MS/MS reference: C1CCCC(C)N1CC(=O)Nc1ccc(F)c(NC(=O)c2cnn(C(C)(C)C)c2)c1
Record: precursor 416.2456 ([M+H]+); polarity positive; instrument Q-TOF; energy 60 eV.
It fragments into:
      m/z    height Annotation
-----------------------------
  83.0855         3    C6H11+
  84.0811         6   C5H10N+
  95.0250         2
 112.1129       100   C7H14N+
CCS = 210.8
